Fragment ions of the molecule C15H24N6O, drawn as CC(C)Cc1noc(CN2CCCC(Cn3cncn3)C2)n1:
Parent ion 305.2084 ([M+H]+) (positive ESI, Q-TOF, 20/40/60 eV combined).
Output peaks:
(305.2091,4) [C15H25N6O+]; (179.1298,100) [C9H15N4+]; (136.0873,7) [C7H10N3+]; (110.0969,8) [C7H12N+]
CCS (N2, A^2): 175.0
